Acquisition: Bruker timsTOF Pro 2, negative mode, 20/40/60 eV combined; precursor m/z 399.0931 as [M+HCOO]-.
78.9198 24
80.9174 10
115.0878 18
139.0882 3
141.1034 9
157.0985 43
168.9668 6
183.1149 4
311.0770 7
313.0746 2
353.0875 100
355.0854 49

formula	C16H23BrN2O2
fragments	353.0875 C16H22BrN2O2-; 157.0985 C7H13N2O2-; 141.1034 C7H13N2O-; 115.0878 C5H11N2O-; 78.9198 Br-
rdbe	6
smiles	CC(=O)NC(C(=O)NC(C)Cc1ccc(Br)cc1)C(C)C
